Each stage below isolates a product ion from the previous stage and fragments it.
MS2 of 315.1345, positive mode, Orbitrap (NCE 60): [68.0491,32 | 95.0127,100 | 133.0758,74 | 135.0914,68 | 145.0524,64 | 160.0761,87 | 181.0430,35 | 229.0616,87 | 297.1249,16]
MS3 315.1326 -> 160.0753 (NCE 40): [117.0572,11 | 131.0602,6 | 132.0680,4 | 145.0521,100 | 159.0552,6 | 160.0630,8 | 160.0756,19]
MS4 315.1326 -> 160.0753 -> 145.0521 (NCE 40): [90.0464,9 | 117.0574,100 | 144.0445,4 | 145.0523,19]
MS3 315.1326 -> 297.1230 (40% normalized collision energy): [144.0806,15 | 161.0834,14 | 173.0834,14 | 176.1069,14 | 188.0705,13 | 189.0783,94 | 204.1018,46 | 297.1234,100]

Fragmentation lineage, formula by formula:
C17H19N2O4+ -(C7H9NO3)-> C10H10NO+ -(CH3)-> C9H7NO+
C17H19N2O4+ -(H2O)-> C17H17N2O3+
{"adduct": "[M+H]+", "formula": "C17H18N2O4", "smiles": "COc1ccc(NC(=O)c2ccco2)cc1N1CCCCC1=O"}
